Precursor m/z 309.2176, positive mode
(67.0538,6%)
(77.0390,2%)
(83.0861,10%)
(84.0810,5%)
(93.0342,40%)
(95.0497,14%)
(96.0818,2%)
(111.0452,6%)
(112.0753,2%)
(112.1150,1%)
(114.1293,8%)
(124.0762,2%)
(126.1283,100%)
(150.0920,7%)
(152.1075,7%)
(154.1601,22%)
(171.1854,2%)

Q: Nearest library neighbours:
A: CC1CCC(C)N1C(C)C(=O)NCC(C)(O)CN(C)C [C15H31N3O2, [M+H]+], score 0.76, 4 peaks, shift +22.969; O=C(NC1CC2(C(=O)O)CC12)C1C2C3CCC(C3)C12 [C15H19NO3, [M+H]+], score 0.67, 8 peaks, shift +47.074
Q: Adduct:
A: [M+H]+
Q: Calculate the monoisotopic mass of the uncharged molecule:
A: 308.2100
Q: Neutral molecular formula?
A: C17H28N2O3
Q: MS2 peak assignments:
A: 154.1601 C10H20N+, 126.1283 C8H16N+, 95.0497 C6H7O+, 93.0342 C6H5O+, 83.0861 C6H11+
Q: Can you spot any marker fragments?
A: 84.0810 = tetrahydropyridinium (piperidine type)
Q: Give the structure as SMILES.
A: CC1CC(C)CN(CCCNC(=O)C2(C(=O)O)CC=CC2)C1
Q: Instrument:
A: Bruker timsTOF Pro 2
Q: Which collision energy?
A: 60 eV
Q: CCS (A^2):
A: 172.0
